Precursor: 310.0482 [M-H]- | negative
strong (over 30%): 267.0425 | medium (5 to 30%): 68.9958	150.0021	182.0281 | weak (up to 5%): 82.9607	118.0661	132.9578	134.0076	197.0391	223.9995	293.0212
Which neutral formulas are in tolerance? C10H12F3N3O3S (+1.1 ppm), C15H15ClFNOS (+2.5 ppm), C9H15Cl2F4N3 (-7.8 ppm); 67 CHNOPSFCl formulas within 10 ppm
Formula: C10H12F3N3O3S
Which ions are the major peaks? 267.0425 C9H10F3N2O2S-, 197.0391 C8H9N2O2S-, 182.0281 C8H8NO2S-, 150.0021 C7H4NOS-, 68.9958 CF3-
Proposed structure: NC(=O)NCCNc1ccccc1S(=O)(=O)C(F)(F)F
Instrument: Bruker timsTOF Pro 2
Collision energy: stepped 20/40/60 eV
Collision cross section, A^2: 155.6
